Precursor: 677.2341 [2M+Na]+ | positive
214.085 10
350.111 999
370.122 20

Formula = C17H17N3O4
Groups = amide; methoxy; benzene ring; furan
Smiles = COc1ccc(C(C)C(=O)NCc2noc(-c3ccco3)n2)cc1
Instrument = Bruker timsTOF Pro 2
Collision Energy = 40 eV
Ccs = 249.5
